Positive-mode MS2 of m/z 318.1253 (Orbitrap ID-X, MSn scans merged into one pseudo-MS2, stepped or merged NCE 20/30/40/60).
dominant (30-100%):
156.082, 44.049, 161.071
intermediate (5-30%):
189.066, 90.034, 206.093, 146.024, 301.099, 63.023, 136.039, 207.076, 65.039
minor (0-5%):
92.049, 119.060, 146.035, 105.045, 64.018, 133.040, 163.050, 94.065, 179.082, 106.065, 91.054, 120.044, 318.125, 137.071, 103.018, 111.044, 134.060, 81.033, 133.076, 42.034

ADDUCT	[M+H]+
CANDIDATE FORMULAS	C16H16FN3O3 (+1.4 ppm), C12H15N9S (+2.9 ppm), C8H20FN5O5S (+3.5 ppm), C11H17ClFN7O (+4.1 ppm); 24 CHNOPSFCl formulas within 5 ppm
FORMULA	C16H16FN3O3
PRECURSOR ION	C16H17FN3O3+
FRAGMENTS	189.066 C10H9N2O2+; 161.071 C9H9N2O+; 156.082 C8H11FNO+; 90.034 C6H4N+; 44.049 C2H6N+
SMILES	NC(=O)c1cccc(NC(=O)NCCOc2ccc(F)cc2)c1
